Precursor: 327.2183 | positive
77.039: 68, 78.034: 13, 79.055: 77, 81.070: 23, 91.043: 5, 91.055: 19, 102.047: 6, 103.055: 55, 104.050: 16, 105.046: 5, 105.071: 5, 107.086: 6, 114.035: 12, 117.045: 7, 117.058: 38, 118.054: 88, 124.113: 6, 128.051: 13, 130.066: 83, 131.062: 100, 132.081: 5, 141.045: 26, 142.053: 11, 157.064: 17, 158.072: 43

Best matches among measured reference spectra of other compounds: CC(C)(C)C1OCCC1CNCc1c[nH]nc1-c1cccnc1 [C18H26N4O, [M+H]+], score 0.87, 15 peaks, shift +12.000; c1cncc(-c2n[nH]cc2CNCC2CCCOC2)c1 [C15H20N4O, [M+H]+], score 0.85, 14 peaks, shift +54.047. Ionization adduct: [M+H]+. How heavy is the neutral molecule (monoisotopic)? 326.2107. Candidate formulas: C19H26N4O (+1.1 ppm), C18H31ClN2O (-4.5 ppm), C13H28F2N4O3 (-5.9 ppm), C15H32ClFN2O2 (-8.0 ppm), C19H31FOS (+9.4 ppm); 22 CHNOPSFCl formulas within 10 ppm. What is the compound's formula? C19H26N4O. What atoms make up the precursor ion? C19H27N4O+. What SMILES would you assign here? C1CCCC12C(NCc1c[nH]nc1-c1cccnc1)CC2OCC. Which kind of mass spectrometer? Bruker timsTOF Pro 2. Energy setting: 60 eV. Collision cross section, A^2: 176.8.
